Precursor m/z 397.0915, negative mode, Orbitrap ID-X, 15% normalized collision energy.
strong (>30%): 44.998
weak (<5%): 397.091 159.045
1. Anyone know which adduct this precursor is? [M+HCOO]-
2. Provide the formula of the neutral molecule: C20H16O6
3. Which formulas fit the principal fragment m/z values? 44.998 CHO2-
4. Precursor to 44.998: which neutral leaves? C20H16O6
5. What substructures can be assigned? alcohol; benzene ring; epoxide
6. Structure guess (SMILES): C1(O)C=CC2(Oc3cccc4cccc(c34)O2)C23OC12C(O)C=CC3O
